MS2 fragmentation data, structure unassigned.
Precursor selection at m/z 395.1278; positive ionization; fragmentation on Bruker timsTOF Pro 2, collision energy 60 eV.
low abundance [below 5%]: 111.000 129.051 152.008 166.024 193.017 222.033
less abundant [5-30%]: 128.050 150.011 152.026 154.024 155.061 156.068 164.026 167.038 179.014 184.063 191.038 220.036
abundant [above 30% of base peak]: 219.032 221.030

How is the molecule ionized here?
[M+H]+
So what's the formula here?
C21H19ClN4O2
Structure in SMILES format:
N(C(=O)c1ccc(NC(=O)c2cnn(-c3ccccc3Cl)c2C)cc1)C1CC1
Which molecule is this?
1-(2-chlorophenyl)-N-[4-(cyclopropylcarbamoyl)phenyl]-5-methyl-1H-pyrazole-4-carboxamide
